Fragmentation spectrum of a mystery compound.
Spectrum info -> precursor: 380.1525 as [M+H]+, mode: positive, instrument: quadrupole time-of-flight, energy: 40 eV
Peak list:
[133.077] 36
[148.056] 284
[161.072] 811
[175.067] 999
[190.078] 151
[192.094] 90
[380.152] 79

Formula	C20H18FN5O2
Smiles	Cn1c(=O)n(CC(=O)NCc2ccc(-n3ccnc3)c(F)c2)c2ccccc21
